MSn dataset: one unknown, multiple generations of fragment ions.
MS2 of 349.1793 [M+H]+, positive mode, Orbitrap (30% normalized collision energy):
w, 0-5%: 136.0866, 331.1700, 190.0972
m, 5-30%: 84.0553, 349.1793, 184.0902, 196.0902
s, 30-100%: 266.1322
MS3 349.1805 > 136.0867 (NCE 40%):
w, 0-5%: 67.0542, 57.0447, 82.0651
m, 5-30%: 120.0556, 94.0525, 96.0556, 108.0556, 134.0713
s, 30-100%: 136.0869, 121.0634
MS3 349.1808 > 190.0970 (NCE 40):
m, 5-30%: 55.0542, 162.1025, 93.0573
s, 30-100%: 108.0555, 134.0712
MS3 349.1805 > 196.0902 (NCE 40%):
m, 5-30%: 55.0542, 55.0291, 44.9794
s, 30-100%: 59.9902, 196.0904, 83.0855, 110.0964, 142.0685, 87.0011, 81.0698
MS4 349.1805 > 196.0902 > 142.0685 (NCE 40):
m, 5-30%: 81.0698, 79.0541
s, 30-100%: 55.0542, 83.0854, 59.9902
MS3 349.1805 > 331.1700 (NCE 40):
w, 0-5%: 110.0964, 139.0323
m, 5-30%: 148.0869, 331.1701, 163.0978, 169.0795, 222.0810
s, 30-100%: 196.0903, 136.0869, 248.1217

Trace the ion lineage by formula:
C16H25N6OS+ -(C9H15N3OS)-> C7H10N3+
C16H25N6OS+ -(C7H11N3O)-> C9H14N3S+ -(C2H2N2)-> C7H12NS+
C16H25N6OS+ -(H2O)-> C16H23N6S+
Neutral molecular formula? C16H24N6OS. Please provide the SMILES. n1cnn(C)c1C1(O)CCN(c2nc(C3CCCCC3)ns2)CC1.
